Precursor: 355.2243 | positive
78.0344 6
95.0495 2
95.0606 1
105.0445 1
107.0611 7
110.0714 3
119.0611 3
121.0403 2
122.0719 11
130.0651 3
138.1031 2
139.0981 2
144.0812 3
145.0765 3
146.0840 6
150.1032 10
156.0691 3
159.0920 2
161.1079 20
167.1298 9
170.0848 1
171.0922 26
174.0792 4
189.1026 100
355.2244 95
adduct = [M+H]+
neutral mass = 354.2168
formula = C19H26N6O
fragments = 189.1026 C11H13N2O+, 171.0922 C11H11N2+, 161.1079 C10H13N2+
groups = amide, pyridine, pyrrolidine
smiles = CC1CN(c2ccccn2)CC1C(=O)NCc1nnc(C2CCC2)n1C
instrument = Bruker timsTOF Pro 2
collision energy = stepped 20/40/60 eV
ccs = 182.7
